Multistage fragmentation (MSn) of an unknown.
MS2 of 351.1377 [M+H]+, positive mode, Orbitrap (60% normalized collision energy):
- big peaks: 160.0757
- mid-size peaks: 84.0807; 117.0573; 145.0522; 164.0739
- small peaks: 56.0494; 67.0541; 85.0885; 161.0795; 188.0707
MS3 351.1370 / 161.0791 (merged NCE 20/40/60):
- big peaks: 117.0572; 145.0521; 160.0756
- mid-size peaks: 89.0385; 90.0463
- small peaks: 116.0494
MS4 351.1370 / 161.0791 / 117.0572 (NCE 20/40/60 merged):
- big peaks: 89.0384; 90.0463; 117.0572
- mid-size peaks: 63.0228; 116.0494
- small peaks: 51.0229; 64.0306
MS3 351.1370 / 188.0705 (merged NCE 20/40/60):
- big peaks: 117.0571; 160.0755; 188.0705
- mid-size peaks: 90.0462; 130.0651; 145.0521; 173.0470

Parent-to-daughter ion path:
C17H23N2O4S+, minus C6H13NO2S gives C11H10NO2+
{"formula": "C17H22N2O4S", "smiles": "CS(=O)(=O)CC1CCN(C(=O)Cc2c[nH]c3ccc(OC)cc23)C1"}
